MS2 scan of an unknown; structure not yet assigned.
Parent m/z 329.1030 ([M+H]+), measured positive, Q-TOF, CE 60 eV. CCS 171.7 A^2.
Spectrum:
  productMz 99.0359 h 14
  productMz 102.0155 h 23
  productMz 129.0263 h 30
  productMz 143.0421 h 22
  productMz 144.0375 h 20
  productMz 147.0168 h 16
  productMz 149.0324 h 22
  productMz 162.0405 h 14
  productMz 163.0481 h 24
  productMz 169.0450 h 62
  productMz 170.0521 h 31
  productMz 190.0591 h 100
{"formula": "C14H12F4N4O", "smiles": "CN(CC(=O)Nc1cccc(F)c1)c1nccc(C(F)(F)F)n1"}
